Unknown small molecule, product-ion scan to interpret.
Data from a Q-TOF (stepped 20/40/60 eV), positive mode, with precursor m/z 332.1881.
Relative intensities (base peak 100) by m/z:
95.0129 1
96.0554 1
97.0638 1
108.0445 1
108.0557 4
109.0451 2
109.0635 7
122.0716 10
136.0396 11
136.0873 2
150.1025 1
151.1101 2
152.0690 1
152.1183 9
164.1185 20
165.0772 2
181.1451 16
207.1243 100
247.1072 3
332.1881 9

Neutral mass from [M+H]+: 332.1881 - 1.0073 = 331.1808 Da.
For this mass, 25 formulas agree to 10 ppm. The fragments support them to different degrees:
C17H22FN5O 0.0 ppm, 98%
C14H23F2N5O2 -3.5 ppm, 98%
C15H27FN3O2P -5.0 ppm, 98%
C12H25N7O2S +5.4 ppm, 98%
C19H25NO4 +7.4 ppm, 98%
Fragments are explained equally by C17H22FN5O and C19H25NO4; identified formula C17H22FN5O (0.0 ppm, RDBE 9).
Diagnostic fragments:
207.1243 C10H15N4O+, loss of C7H8FN
181.1451 C9H17N4+, loss of C8H6FNO
164.1185 C9H14N3+, loss of C8H9FN2O
136.0396 C5H4N4O+, loss of C12H19FN
122.0716 C6H8N3+, loss of C11H15FN2O
Structural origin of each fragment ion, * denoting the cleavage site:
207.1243 *C(=O)NCCc1nnc2n1CCCCC2
181.1451 *NCCc1nnc2n1CCCCC2
164.1185 *CCc1nnc2n1CCCCC2
The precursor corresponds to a C17H22FN5O species with structure O=C(NCCc1nnc2n1CCCCC2)NCc1ccc(F)cc1.
